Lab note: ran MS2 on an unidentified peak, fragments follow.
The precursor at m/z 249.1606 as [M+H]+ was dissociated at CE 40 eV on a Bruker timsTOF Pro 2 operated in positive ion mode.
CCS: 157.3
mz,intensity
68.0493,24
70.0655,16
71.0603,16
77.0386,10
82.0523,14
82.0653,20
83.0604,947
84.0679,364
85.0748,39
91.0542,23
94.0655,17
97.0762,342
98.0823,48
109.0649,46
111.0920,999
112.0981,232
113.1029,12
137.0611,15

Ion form [M+H]+; neutral M computed as 249.1606 - 1.0073 = 248.1533.
Of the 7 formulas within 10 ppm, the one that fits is C14H20N2O2 (+3.4 ppm, RDBE 6).
Fragments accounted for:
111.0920 C6H11N2+, loss of C8H10O2
109.0649 C7H9O+, loss of C7H12N2O
97.0762 C5H9N2+, loss of C9H12O2
84.0679 C4H8N2+, loss of C10H13O2
83.0604 C4H7N2+, loss of C10H14O2
Product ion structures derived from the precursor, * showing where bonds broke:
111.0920 *CCN(*)CCCC#N
109.0649 *C(*)c1ccc(CC)o1
97.0762 *CN(*)CCCC#N
84.0679 *N(*)CCCC#N
Record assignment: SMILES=CCc1ccc(C2COCCN2CCCC#N)o1; formula=C14H20N2O2
